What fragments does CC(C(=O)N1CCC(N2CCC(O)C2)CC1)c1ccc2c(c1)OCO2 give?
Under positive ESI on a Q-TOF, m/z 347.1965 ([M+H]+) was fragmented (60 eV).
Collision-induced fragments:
m/z	65.039	70.065	84.081	88.075	91.054	119.050	149.060
Intensity	3	3	11	4	88	79	100
ann	C5H5+	C4H8N+	C5H10N+	C4H10NO+	C7H7+	C8H7O+	C9H9O2+
